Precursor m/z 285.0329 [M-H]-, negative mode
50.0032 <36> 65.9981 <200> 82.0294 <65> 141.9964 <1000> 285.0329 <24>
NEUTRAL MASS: 286.0412
FORMULA: C14H10N2O3S
FRAGMENTS: 141.9964 C5H4NO2S-
CLASS: Indoles and derivatives / Indolecarboxylic acids and derivatives
SMILES: COC(=O)c1csc(C(=O)c2c[nH]c3ccccc23)n1
INSTRUMENT: Orbitrap ID-X
COLLISION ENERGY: 30% (normalized)
